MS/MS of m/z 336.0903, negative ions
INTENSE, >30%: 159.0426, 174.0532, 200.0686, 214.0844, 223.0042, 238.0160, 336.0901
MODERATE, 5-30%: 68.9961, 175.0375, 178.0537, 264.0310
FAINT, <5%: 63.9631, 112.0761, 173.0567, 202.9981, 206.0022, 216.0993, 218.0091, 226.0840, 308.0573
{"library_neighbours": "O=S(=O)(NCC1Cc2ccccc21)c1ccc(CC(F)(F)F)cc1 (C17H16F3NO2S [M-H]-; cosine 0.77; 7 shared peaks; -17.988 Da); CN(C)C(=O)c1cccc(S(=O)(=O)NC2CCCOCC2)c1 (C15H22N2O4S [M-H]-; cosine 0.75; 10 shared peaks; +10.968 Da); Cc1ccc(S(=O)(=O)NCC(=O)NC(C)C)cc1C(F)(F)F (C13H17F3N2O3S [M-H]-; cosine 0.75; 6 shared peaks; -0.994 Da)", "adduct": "[M-H]-", "candidate_formulas": "C9H22ClFN3O5P (+1.8 ppm), C12H12F5N5O (+4.1 ppm), C9H19N7O3S2 (-4.5 ppm), C14H18F3NO3S (+4.8 ppm), C14H16FN5O2S (-9.8 ppm); 71 CHNOPSFCl formulas within 10 ppm", "formula": "C14H18F3NO3S", "fragments": "238.0160 C8H7F3NO2S-, 223.0042 C8H6F3O2S-, 178.0537 C6H12NO3S-, 159.0426 C8H6F3-, 68.9961 CF3-", "smiles": "c1cc(CC(F)(F)F)ccc1S(=O)(=O)NC1CCCOCC1", "instrument": "Bruker timsTOF Pro 2", "collision_energy": "40 eV", "ccs": "175.1"}
